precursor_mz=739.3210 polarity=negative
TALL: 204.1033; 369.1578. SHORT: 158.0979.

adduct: [2M-H]-
neutral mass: 370.1641
formula: C19H22N4O4
groups: carboxylic acid; methoxy; urea; benzene ring; piperidine; pyrimidine
smiles: COCc1cc(NC(=O)N2CCC(c3ccccc3C(=O)O)CC2)ncn1
instrument: Bruker timsTOF Pro 2
collision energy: stepped 20/40/60 eV
ccs: 274.8
